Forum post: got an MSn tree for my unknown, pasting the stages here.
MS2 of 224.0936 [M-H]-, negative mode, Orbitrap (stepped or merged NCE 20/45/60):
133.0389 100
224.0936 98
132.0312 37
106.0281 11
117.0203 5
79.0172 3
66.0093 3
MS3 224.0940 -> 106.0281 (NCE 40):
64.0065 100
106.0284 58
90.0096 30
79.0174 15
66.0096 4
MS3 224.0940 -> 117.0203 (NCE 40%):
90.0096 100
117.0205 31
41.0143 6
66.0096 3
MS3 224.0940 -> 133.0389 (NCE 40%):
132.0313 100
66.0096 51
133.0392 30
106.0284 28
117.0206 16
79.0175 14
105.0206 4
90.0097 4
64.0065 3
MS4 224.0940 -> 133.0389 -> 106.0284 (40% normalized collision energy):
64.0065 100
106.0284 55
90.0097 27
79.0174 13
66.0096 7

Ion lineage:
C12H10N5- -(C7H9N)-> C5HN4-
C12H10N5- -(C7H7)-> C5H3N5- -(CHN)-> C4H2N4-
Formula	C12H11N5
Class	Imidazopyrimidines / Purines and purine derivatives
Smiles	c1ccc(CNc2ncnc3nc[nH]c23)cc1
Name	6-Benzylaminopurine
